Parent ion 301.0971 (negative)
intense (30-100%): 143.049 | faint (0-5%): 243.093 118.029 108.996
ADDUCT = [M-H]-
FORMULA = C19H14N2O2
GROUPS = amide, nitrile, benzene ring
NAME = N-(2-cyanophenyl)-2-(2-naphthyloxy)acetamide
SMILES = N#Cc1ccccc1NC(=O)COc1ccc2ccccc2c1
INSTRUMENT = Orbitrap ID-X
COLLISION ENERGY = NCE 60%
